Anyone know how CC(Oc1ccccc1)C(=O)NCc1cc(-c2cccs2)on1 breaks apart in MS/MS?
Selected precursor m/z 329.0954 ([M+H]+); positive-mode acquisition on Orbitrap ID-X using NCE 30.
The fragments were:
56.0493 / 27 C3H6N+, 93.0695 / 5 C7H9+, 95.0600 / 2, 110.9896 / 5, 111.0259 / 5, 121.0644 / 100 C8H9O+, 181.0428 / 14 C8H9N2OS+, 207.0586 / 44 C10H11N2OS+
